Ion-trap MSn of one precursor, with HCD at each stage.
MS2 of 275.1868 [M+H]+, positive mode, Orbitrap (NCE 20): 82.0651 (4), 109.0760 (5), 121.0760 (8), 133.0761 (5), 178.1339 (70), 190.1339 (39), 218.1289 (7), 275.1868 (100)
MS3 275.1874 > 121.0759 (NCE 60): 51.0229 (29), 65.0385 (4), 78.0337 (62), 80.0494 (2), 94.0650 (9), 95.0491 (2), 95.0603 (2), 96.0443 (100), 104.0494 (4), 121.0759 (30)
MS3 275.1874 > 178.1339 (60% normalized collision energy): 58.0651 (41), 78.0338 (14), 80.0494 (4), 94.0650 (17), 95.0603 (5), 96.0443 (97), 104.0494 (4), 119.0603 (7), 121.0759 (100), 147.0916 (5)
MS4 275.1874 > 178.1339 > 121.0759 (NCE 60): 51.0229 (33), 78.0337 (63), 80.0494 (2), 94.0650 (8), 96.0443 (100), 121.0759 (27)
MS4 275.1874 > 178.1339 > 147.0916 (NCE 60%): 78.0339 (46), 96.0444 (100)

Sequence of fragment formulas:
C15H23N4O+ -(C8H14N2O)-> C7H9N2+
C15H23N4O+ -(C5H7NO)-> C10H16N3+ -(C3H7N)-> C7H9N2+
C15H23N4O+ -(C5H7NO)-> C10H16N3+ -(CH5N)-> C9H11N2+
Formula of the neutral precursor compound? C15H22N4O
Give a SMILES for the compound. CN1CCN(c2ncccc2CNC(=O)C2CC2)CC1
